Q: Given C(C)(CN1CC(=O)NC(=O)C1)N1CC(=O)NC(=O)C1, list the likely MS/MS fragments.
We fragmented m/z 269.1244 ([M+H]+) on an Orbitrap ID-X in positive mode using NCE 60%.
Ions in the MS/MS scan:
42.034  0.11 C2H4N+
44.049  0.08 C2H6N+
56.049  0.02 C3H6N+
58.065  0.07 C3H8N+
70.065  1.00 C4H8N+
82.065  0.02 C5H8N+
98.060  0.04 C5H8NO+
99.091  0.05 C5H11N2+
127.086  0.04 C6H11N2O+
155.081  0.02 C7H11N2O2+
